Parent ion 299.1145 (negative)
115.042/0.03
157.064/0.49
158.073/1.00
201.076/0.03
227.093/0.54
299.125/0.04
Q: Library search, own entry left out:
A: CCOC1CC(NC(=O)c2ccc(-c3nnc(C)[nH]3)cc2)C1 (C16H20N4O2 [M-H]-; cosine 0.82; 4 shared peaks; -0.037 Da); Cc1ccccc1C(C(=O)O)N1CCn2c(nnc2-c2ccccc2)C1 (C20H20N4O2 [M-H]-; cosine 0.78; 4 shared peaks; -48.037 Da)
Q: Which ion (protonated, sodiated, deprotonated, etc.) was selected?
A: [M-H]-
Q: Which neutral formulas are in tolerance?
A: C15H16N4O3 (-1.5 ppm), C12H22F2O4S (+3.6 ppm), C8H22ClN6O2P (-4.2 ppm), C15H19ClF2N2 (+4.3 ppm), C9H21ClN4O5 (+5.8 ppm); 36 CHNOPSFCl formulas within 10 ppm
Q: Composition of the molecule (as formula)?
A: C15H16N4O3
Q: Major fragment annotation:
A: 227.093 C12H11N4O-, 158.073 C9H8N3-, 157.064 C11H9O-
Q: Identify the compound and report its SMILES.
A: Cc1nnc(-c2ccc(C(=O)NC3CC(C(=O)O)C3)cc2)[nH]1
Q: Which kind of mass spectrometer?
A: Bruker timsTOF Pro 2
Q: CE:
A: 40 eV
Q: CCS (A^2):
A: 175.7
